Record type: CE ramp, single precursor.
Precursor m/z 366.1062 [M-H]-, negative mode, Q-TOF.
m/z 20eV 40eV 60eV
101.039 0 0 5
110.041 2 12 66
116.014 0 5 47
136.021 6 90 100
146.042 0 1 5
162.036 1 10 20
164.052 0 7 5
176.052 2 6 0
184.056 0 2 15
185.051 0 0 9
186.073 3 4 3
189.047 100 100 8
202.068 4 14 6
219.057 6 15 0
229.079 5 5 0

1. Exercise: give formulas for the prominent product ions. 189.047 C10H6FN2O-, 162.036 C9H5FNO-
2. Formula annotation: C20H15F2N3O2
3. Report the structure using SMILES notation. O=C(NC1CC1c1cccc(F)c1)c1ccc(=O)n(-c2ccc(F)cc2)n1
